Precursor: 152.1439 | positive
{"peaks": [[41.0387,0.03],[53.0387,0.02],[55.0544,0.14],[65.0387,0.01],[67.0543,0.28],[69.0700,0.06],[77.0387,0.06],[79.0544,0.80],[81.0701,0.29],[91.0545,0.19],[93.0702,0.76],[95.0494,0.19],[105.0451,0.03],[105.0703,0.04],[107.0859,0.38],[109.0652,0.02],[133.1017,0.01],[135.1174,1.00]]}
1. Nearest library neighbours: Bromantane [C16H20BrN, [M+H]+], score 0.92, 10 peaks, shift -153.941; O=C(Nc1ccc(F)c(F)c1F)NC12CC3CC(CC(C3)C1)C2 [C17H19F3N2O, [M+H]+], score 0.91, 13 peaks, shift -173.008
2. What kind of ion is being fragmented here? [M+H]+
3. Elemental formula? C10H17N
4. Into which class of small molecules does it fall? Amines
5. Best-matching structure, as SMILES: NC12CC3CC(CC(C3)C1)C2
6. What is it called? amantadine
7. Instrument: Orbitrap ID-X
8. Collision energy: 60% (normalized)
